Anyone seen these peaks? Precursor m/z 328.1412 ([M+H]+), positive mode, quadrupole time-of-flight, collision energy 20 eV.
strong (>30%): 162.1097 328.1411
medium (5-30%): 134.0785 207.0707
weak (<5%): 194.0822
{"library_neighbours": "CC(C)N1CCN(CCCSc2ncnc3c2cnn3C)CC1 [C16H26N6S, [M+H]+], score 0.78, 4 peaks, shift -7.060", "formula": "C14H19F2N5S", "smiles": "n1(C)ncc2c(SCCCN3CCC(F)(F)CC3)ncnc21"}
